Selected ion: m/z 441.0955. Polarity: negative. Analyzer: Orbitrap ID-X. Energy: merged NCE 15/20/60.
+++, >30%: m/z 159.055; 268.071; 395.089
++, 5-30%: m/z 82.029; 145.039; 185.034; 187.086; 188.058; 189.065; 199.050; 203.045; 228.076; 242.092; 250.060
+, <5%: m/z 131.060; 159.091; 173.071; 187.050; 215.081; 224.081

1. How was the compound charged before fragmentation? [M+HCOO]-
2. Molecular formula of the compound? C20H17ClN4O3
3. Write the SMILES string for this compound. O=C(Cn1c(=O)cnc2cc(C(=O)NC3CC3)ccc21)Nc1ccc(Cl)cc1
